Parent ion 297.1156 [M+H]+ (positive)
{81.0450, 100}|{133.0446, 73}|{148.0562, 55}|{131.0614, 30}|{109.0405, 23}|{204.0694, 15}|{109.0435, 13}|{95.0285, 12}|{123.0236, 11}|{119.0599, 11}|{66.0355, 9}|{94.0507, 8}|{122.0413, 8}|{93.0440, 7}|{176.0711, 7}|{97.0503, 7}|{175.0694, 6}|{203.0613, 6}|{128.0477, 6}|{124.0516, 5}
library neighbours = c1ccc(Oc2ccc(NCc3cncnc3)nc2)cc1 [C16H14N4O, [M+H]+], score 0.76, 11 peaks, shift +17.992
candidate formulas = C8H15ClF2N8 (+2.4 ppm), C16H13FN4O (+3.3 ppm), C8H17FN6O3S (+5.5 ppm), C11H19F2N2O3P (-6.1 ppm), C13H17FN4OS (-8.1 ppm); 35 CHNOPSFCl formulas within 10 ppm
formula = C16H13FN4O
fragments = 204.0694 C11H9FN2O+; 203.0613 C11H8FN2O+; 175.0694 C10H8FN2+; 109.0405 C5H5N2O+; 95.0285 C6H4F+; 93.0440 C5H5N2+; 81.0450 C4H5N2+
smiles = C(Nc1ccc(Oc2ccc(F)cc2)cn1)c1cncnc1
instrument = Bruker timsTOF Pro 2
collision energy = 60 eV
ccs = 166.3
